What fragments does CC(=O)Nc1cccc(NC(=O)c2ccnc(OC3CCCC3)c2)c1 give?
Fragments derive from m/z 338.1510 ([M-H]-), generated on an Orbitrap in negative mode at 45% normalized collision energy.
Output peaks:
Strong, >30%: 175.0503 [C9H7N2O2-],228.0768 [C12H10N3O2-],270.0872 [C14H12N3O3-]
Medium, 5-30%: 93.0213 [C5H3NO-],94.0292 [C5H4NO-],133.0399 [C7H5N2O-],254.0563 [C13H8N3O3-],338.1500 [C19H20N3O3-]
Weak, <5%: 296.1401 [C17H18N3O2-]
